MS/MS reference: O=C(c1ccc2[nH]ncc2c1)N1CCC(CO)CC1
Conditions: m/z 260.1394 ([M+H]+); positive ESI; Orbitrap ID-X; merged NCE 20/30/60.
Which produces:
low, 0-5%: 117.044 [C7H5N2+] 98.096 [C6H12N+]
mid, 5-30%: 145.051 135.055 90.034 [C6H4N+]
high, 30-100%: 145.039 [C8H5N2O+] 260.140 [C14H18N3O2+]
